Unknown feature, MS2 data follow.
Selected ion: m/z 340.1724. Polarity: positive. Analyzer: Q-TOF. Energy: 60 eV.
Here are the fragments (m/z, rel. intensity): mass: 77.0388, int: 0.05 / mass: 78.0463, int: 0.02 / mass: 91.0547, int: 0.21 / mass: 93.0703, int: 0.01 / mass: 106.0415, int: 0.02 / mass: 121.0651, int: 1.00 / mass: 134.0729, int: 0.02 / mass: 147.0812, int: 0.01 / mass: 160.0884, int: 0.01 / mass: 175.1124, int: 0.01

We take [M+H]+, so the intact neutral weighs 340.1724 - 1.0073 = 339.1651 Da.
Elemental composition C18H23F2NO3 (+1.5 ppm, RDBE 7), picked from 34 formulas within 10 ppm.
Fragment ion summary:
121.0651 C8H9O+, loss of C10H15F2NO2
91.0547 C7H7+, loss of C11H17F2NO3
77.0388 C6H5+, loss of C12H19F2NO3; phenyl
Substructures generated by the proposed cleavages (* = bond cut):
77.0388 *c1cccc(*)c1
Everything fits (3S)-3-(difluoromethoxy)-1-[1-(3-methoxyphenyl)cyclopentanecarbonyl]pyrrolidine, C18H23F2NO3, SMILES COc1cccc(C2(C(=O)N3CCC(OC(F)F)C3)CCCC2)c1.
